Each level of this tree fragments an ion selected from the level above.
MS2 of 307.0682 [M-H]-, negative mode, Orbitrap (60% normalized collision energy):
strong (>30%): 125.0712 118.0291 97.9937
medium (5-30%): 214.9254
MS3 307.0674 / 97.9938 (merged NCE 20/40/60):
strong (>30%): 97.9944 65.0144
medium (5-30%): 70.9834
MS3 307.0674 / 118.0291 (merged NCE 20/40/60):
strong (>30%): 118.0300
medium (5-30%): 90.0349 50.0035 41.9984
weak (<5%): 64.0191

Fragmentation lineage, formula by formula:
C15H16ClN2OS-, minus C12H14ClO gives C3H2N2S-
Formula: C15H17ClN2OS
Smiles: n1cc(Cc2ccccc2Cl)sc1NC(=O)CCCC
